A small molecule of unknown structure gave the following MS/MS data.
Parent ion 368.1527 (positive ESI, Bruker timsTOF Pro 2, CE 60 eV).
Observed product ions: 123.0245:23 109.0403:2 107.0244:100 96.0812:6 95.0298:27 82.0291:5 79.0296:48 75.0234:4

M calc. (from [M+H]+): 368.1527 - 1.0073 = 367.1454 Da
A 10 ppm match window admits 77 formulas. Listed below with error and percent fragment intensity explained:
C16H19F2N5O3 -0.5 ppm, 100%
C19H18FN5O2 +2.6 ppm, 100%
C13H20F3N5O4 -3.6 ppm, 100%
Tie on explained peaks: C19H18FN5O2 vs C16H19F2N5O3. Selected C19H18FN5O2 at +2.6 ppm, RDBE 13.
Main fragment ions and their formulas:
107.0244 C5H3N2O+, loss of C14H16FN3O
96.0812 C6H10N+, loss of C13H9FN4O2
95.0298 C6H4F+, loss of C13H15N5O2
82.0291 C4H4NO+, loss of C15H15FN4O
79.0296 C4H3N2+, loss of C15H16FN3O2
Pretty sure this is O=C(c1cncnc1)N1CCCCCC1c1noc(-c2ccc(F)cc2)n1 - formula checks out as C19H18FN5O2.
